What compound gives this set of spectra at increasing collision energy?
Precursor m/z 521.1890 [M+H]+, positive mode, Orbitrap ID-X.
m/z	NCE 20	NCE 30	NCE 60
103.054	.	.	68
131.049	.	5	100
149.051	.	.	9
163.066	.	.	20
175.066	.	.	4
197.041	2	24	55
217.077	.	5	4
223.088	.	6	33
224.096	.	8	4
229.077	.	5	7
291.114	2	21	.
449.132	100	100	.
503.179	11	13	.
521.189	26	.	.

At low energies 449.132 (C22H20F3N2O5+) dominates the spectrum; 131.049 (C9H7O+) does so at high energies.
Fragments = 503.179 C26H26F3N2O5+, 449.132 C22H20F3N2O5+, 291.114 C15H16FN2O3+, 223.088 C11H12FN2O2+, 197.041 C10H7F2O2+, 131.049 C9H7O+, 103.054 C8H7+
Formula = C26H27F3N2O6
Class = Organoheterocyclic compounds > Indoles and derivatives > N-alkylindoles
Name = Tezacaftor
Smiles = CC(C)(CO)c1cc2cc(NC(=O)C3(c4ccc5c(c4)OC(F)(F)O5)CC3)c(F)cc2n1CC(O)CO
